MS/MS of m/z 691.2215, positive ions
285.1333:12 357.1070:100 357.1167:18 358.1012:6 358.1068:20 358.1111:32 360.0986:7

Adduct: [2M+Na]+
Formula: C17H22N2OS2
Precursor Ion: C34H44N4NaO2S4+
Fragments: 357.1070 C17H22N2NaOS2+
Rdbe: 8
Instrument: Bruker timsTOF Pro 2
Collision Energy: 20/40/60 eV combined
